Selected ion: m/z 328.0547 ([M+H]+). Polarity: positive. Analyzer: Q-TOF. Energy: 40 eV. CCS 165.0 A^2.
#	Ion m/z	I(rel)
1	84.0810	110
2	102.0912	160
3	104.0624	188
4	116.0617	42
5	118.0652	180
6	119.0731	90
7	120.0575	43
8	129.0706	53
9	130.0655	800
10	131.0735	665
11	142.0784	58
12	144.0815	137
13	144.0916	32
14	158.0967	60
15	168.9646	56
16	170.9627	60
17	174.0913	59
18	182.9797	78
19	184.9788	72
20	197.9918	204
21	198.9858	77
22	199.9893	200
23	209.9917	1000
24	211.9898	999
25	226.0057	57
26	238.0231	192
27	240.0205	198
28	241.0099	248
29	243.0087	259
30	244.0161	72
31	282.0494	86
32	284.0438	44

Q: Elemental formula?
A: C14H18BrNO3
Q: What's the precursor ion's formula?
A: C14H19BrNO3+
Q: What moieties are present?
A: carboxylic acid; tertiary amine; benzene ring; morpholine; aryl bromide
Q: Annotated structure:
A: CCC(C(=O)O)N1CCOC(c2ccccc2Br)C1
